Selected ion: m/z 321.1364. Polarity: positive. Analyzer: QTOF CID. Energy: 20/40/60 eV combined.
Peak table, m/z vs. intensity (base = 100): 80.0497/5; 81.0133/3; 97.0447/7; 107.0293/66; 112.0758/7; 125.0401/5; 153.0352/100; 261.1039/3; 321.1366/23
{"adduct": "[M+H]+", "neutral_mass": "320.1285", "formula": "C15H17FN4O3", "precursor_ion": "C15H18FN4O3+", "fragments": "153.0352 C8H6FO2+; 125.0401 C7H6FO+; 112.0758 C6H10NO+; 107.0293 C7H4F+; 97.0447 C6H6F+; 80.0497 C5H6N+", "smiles": "COC1CN(C(=O)c2ccc(CO)c(F)c2)CC1c1c[nH]nn1"}
